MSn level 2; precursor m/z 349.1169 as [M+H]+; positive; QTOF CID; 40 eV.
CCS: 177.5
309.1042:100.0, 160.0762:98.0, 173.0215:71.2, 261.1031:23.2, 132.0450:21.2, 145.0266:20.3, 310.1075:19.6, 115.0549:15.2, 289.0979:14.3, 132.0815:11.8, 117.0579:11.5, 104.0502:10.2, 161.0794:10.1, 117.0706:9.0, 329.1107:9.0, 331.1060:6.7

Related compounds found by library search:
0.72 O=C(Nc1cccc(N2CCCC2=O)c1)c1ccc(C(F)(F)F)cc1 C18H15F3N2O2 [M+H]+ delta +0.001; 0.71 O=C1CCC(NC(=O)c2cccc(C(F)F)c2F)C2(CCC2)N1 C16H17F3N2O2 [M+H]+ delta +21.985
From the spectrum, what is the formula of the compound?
C18H15F3N2O2
Formula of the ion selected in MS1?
C18H16F3N2O2+
What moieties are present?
amide; lactam; benzene ring; trifluoromethyl
Report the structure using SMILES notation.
O=C(Nc1cccc(N2CCCC2=O)c1)c1ccccc1C(F)(F)F
